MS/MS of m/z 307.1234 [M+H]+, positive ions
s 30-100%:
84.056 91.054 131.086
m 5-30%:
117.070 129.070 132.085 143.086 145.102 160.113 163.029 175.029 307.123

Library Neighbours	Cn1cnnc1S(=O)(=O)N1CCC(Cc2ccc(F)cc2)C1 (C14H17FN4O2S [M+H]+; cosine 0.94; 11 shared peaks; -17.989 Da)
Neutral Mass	306.1150
Formula	C14H18N4O2S
Diagnostic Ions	91.054 = benzyl/tropylium
Smiles	Cn1cnnc1S(=O)(=O)N1CCC(Cc2ccccc2)C1
Name	3-[(3-benzylpyrrolidin-1-yl)sulfonyl]-4-methyl-4H-1,2,4-triazole
Instrument	Bruker timsTOF Pro 2
Collision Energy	40 eV
